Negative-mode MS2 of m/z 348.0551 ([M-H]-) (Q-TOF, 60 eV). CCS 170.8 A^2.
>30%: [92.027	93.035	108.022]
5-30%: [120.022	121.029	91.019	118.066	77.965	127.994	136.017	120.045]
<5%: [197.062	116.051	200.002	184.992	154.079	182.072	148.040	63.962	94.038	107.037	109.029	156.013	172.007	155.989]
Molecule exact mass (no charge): 349.0620. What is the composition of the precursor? C16H14NO6S-. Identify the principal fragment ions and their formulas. 108.022 C6H4O2-; 93.035 C6H5O-; 92.027 C6H4O-. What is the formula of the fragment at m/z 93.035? C6H5O-. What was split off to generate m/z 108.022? C10H10NO4S. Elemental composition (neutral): C16H15NO6S. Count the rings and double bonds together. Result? 10. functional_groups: carboxylic acid, sulfonamide, benzene ring. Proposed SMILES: O=C(O)c1ccc(CCNS(=O)(=O)c2ccc3c(c2)OCO3)cc1.
